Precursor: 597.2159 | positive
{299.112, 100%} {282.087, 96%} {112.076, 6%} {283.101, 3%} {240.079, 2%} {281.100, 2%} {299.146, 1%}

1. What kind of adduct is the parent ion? [2M+H]+
2. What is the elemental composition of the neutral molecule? C13H13F3N4O
3. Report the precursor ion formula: C26H27F6N8O2+
4. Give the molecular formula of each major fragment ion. 299.112 C13H14F3N4O+, 112.076 C6H10NO+
5. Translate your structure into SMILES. C1CC(=O)NC(C)C1Nc1ccc(C(F)(F)F)c(C#N)n1
6. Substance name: 6-[(2-methyl-6-oxopiperidin-3-yl)amino]-3-(trifluoromethyl)pyridine-2-carbonitrile
7. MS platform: Bruker timsTOF Pro 2
8. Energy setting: 40 eV
9. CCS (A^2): 219.1
